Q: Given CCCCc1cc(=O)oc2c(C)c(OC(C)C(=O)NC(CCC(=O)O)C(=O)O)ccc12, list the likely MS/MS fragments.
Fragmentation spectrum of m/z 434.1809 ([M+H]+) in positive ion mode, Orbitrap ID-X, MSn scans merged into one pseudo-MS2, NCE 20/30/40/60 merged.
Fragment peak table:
large (>30%): 145.0648, 233.1172, 259.1326 | medium (5-30%): 82.0650, 84.0443, 91.0542, 115.0542, 117.0698, 129.0698, 175.0755, 184.0604, 187.1118, 203.0703, 231.1016, 231.1379, 434.1802
